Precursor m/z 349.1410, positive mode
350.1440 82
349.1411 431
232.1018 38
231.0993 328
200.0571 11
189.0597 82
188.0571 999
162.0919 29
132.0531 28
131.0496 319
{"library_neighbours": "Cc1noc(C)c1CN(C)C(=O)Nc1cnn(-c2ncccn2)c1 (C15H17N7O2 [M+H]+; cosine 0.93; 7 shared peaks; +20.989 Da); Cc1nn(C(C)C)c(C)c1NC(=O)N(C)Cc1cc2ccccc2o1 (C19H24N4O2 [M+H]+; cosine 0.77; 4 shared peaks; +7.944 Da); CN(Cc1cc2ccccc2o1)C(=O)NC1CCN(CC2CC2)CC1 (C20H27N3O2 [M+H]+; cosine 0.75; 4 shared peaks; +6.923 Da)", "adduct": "[M+H]+", "formula": "C18H16N6O2", "groups": "urea; benzene ring; furan; pyrazole; pyrimidine", "name": "3-[(1-benzofuran-2-yl)methyl]-3-methyl-1-[1-(pyrimidin-2-yl)-1H-pyrazol-4-yl]urea", "smiles": "CN(Cc1cc2ccccc2o1)C(=O)Nc1cnn(-c2ncccn2)c1", "instrument": "Bruker timsTOF Pro 2", "collision_energy": "20 eV", "ccs": "186.0"}
